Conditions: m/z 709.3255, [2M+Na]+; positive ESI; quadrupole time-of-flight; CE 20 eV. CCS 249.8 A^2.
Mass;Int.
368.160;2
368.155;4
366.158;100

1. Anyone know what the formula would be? C14H25N5O3S
2. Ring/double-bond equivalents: 5
